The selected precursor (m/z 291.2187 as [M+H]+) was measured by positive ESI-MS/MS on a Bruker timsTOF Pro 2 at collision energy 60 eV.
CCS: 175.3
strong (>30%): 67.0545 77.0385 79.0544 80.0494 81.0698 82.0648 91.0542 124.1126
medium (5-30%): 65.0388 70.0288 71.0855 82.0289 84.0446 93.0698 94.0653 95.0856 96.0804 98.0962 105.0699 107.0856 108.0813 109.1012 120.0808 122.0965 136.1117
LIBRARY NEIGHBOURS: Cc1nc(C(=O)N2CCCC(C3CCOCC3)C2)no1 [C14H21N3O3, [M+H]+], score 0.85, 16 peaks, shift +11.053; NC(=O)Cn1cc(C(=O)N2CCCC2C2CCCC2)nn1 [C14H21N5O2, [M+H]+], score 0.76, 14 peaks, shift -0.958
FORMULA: C16H26N4O
PRECURSOR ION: C16H27N4O+
RDBE: 6
SMILES: CC(C)CCn1cc(C(=O)N2CCC3CCCCC32)nn1
